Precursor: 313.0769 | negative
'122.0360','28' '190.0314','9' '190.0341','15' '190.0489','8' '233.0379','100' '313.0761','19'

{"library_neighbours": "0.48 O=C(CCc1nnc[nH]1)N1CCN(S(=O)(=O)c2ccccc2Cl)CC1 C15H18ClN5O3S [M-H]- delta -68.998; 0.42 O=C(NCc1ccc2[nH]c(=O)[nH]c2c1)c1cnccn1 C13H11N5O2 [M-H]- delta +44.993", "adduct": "[M-H]-", "neutral_mass": "314.0837", "formula": "C15H14N4O2S", "smiles": "c1cc(-c2ncc(C(=O)NCc3ncc[nH]3)s2)ccc1OC", "instrument": "Bruker timsTOF Pro 2", "collision_energy": "20 eV", "ccs": "179.0"}
